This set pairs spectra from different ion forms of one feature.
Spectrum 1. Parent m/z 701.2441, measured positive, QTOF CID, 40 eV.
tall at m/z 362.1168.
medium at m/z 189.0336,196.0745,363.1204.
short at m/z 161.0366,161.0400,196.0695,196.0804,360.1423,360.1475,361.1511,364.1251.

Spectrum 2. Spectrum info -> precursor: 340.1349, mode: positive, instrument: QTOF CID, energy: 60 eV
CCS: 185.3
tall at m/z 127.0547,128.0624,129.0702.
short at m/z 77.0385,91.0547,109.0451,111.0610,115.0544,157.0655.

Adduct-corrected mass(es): 339.1274 from 701.2441 as [2M+Na]+, 339.1276 from 340.1349 as [M+H]+.
{"formula": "C20H18FNO3", "fragments": "from the [2M+Na]+ precursor, 362.1168 C20H18FNNaO3+", "smiles": "c1cccc2c1CC1C(C(=O)NC(C(=O)O)c3ccc(F)c(C)c3)C21", "name": "2-({1H,1aH,6H,6aH-cyclopropa[a]inden-1-yl}formamido)-2-(4-fluoro-3-methylphenyl)acetic acid"}
